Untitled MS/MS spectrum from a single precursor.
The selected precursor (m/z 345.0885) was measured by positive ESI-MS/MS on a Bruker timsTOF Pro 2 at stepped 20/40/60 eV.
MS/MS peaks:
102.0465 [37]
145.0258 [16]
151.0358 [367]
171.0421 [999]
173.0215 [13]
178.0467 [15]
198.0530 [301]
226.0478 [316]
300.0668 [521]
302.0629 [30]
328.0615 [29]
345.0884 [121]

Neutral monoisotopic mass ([M+H]+): 345.0885 - 1.0073 = 344.0812 Da
Of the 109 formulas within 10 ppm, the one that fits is C15H15F3N2O2S (+1.7 ppm, RDBE 8).
Formulas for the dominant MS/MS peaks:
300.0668 C14H13F3NOS+, loss of formamide (or NH3 + CO) (CH3NO)
226.0478 C11H7F3NO+, loss of C4H9NOS
198.0530 C10H7F3N+, loss of C5H9NO2S
Give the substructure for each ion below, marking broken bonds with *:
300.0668 *C(CC)SCc1coc(-c2ccc(C(F)(F)F)cc2)n1
226.0478 *Cc1coc(-c2ccc(C(F)(F)F)cc2)n1
What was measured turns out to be CCC(SCc1coc(-c2ccc(C(F)(F)F)cc2)n1)C(N)=O, i.e. C15H15F3N2O2S.
Stereochemistry: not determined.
